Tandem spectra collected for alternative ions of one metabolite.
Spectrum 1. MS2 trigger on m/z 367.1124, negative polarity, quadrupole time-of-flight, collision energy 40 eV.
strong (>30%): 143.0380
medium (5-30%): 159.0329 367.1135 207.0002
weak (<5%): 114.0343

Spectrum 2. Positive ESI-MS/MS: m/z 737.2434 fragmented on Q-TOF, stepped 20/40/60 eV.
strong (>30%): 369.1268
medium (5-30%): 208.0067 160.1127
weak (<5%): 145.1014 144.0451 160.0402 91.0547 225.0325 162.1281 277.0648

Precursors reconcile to 368.1197 from 367.1124 as [M-H]-; 368.1181 from 737.2434 as [2M+H]+.
FORMULA: C20H20N2O3S
FRAGMENTS: from the [2M+H]+ precursor, 369.1268 C20H21N2O3S+; 208.0067 C9H6NO3S+; 160.1127 C11H14N+; 145.1014 C11H13+
SMILES: c1(CC2CCCN2S(=O)(=O)c2ccc3[nH]c(=O)ccc3c2)ccccc1
NAME: 6-[(2-benzylpyrrolidin-1-yl)sulfonyl]-1,2-dihydroquinolin-2-one
